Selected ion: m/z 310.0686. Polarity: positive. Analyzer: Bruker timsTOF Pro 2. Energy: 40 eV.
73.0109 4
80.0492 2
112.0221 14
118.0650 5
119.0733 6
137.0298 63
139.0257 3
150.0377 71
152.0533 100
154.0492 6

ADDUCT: [M+H]+
CANDIDATE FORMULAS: C7H12ClF4N5O2 (-0.8 ppm), C13H7N7O3 (+0.9 ppm), C13H15N3O2S2 (+2.4 ppm); 65 CHNOPSFCl formulas within 10 ppm
FORMULA: C13H15N3O2S2
FRAGMENTS: 152.0533 C8H10NS+; 150.0377 C8H8NS+; 137.0298 C7H7NS+
SMILES: Cc1cnc(C(NS(=O)(=O)c2cccnc2)C2CC2)s1
